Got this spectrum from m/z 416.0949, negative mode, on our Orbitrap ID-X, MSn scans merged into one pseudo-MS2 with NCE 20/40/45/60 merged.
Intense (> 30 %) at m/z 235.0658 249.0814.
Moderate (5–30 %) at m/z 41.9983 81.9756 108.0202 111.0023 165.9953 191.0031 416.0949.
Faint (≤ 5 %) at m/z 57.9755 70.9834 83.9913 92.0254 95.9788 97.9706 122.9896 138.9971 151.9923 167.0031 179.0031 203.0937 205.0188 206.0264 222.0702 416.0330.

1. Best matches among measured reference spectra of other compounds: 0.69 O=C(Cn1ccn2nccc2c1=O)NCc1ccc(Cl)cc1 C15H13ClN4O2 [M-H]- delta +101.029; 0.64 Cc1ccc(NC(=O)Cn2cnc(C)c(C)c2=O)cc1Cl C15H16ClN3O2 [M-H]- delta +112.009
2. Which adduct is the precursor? [M-H]-
3. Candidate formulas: C11H24ClN7O4S2 (+0.5 ppm), C19H20ClN5O2S (-1.1 ppm), C12H25ClF4N3O2PS (-1.9 ppm); 102 CHNOPSFCl formulas within 5 ppm
4. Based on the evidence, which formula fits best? C19H20ClN5O2S
5. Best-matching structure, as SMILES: Cc1ccc(Cl)cc1NC(=O)Cn1cnc2nc(N3CCCCC3)sc2c1=O
